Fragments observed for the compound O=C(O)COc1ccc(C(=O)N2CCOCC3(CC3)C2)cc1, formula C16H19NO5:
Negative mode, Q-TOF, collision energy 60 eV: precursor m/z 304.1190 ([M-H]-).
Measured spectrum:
ProductMz:
246.113 162.055 148.041 134.037 132.045 120.022 118.030 106.041 93.034 92.027
relative abundance:
13 4 4 3 15 19 18 2 60 100
Collision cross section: 178.6
